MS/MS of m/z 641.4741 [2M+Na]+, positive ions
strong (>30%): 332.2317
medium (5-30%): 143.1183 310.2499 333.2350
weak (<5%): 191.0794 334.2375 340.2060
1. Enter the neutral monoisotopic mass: 309.2416
2. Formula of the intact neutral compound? C17H31N3O2
3. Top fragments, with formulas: 332.2317 C17H31N3NaO2+, 143.1183 C7H15N2O+
4. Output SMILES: C(C)(CC1CCCCC1)NC(=O)NC1CCN(C(=O)CC)C1
5. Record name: 1-[(2R)-1-cyclohexylpropan-2-yl]-3-(1-propanoylpyrrolidin-3-yl)urea
6. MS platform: Bruker timsTOF Pro 2
7. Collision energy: stepped 20/40/60 eV
8. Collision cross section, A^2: 258.2
